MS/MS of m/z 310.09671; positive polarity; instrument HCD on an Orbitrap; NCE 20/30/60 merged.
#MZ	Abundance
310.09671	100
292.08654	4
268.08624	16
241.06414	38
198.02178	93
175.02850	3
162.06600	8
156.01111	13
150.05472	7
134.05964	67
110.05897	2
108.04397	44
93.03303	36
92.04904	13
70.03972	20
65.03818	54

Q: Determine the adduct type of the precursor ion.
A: [M+H]+
Q: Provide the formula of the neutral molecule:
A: C12H15N5O3S
Q: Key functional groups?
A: amide; sulfonamide; benzene ring
Q: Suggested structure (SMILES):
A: CC(=O)Nc1ccc(S(=O)(=O)NCCn2cncn2)cc1
